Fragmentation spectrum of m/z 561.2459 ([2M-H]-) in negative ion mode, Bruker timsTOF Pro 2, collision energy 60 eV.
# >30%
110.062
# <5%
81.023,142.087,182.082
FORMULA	C14H19NO5
PRECURSOR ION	C28H37N2O10-
GROUPS	carboxylic acid, amide, furan
SMILES	Cc1oc(CNC(=O)CCC2CCCO2)cc1C(=O)O
NAME	2-methyl-5-{[3-(oxolan-2-yl)propanamido]methyl}furan-3-carboxylic acid
